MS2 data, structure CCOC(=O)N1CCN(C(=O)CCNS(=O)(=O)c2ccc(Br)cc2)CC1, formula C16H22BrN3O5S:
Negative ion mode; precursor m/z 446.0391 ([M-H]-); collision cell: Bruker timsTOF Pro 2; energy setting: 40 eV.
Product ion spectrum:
78.9188:41 84.0457:32 111.0562:999 153.0681:51 169.9607:23 199.1053:34 199.1112:43 218.9110:66 233.9230:614
CCS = 199.4
